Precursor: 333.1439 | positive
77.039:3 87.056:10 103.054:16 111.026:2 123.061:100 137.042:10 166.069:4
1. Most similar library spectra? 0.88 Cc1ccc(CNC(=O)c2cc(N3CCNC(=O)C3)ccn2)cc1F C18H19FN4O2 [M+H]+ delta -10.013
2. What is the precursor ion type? [M+H]+
3. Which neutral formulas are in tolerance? C18H21FN2OS (+2.3 ppm), C10H25FN4O3S2 (+4.3 ppm), C14H21FN2O6 (-5.2 ppm); 60 CHNOPSFCl formulas within 10 ppm
4. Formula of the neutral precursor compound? C18H21FN2OS
5. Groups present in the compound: amide; tertiary amine; benzene ring; thiophene; aryl fluoride
6. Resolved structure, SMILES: CC(NC(=O)CN1CCc2sccc2C1C)c1ccc(F)cc1
7. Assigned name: N-[1-(4-fluorophenyl)ethyl]-2-{4-methyl-4H,5H,6H,7H-thieno[3,2-c]pyridin-5-yl}acetamide
8. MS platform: Bruker timsTOF Pro 2
9. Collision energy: 40 eV
10. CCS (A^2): 182.4
